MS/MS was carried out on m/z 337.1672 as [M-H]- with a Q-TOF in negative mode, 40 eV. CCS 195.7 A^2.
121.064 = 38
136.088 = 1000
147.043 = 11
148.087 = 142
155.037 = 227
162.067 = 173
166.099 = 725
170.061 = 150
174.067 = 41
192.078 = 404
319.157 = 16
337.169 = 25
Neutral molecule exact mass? 338.1743. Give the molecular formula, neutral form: C19H22N4O2. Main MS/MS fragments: 192.078 C9H10N3O2-; 166.099 C8H12N3O-; 136.088 C7H10N3-. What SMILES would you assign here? Cn1cc(CC(=O)Nc2cc(C3CCOCC3)[nH]n2)c2ccccc21. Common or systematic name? 2-(1-methyl-1H-indol-3-yl)-N-[5-(oxan-4-yl)-1H-pyrazol-3-yl]acetamide.
